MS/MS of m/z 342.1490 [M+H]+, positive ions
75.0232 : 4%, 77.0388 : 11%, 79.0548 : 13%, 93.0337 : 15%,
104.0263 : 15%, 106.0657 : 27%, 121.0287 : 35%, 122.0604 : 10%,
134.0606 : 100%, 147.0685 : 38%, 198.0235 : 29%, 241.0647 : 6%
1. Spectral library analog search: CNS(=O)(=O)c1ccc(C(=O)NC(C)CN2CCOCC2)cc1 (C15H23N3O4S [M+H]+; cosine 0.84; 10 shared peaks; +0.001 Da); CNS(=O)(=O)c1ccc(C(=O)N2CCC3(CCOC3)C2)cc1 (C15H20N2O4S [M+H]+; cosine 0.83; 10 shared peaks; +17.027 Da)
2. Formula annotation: C15H23N3O4S
3. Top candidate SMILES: CNS(=O)(=O)c1ccc(C(=O)NCCN2CCOC(C)C2)cc1
4. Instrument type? Bruker timsTOF Pro 2
5. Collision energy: 60 eV
6. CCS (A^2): 187.0
